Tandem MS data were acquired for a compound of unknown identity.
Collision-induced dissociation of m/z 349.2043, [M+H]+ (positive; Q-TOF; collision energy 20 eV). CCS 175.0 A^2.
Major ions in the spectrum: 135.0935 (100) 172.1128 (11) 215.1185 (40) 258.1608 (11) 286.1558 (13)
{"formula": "C18H25FN4O2", "groups": "amide; urea; benzene ring; indole", "smiles": "Cc1ccc2c(CCNC(=O)NC(C)C(=O)NCCF)cn(C)c2c1"}
